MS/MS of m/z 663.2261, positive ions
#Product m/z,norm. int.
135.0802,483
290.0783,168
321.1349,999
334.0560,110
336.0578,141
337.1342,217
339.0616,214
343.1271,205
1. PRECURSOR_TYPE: [2M+Na]+
2. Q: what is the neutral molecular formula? C16H20N2O3S
3. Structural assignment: CNS(=O)(=O)c1ccc(NCc2ccc(C)c(OC)c2)cc1
4. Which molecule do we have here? 4-{[(3-methoxy-4-methylphenyl)methyl]amino}-N-methylbenzene-1-sulfonamide
5. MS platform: Bruker timsTOF Pro 2
6. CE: 40 eV
7. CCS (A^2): 241.8
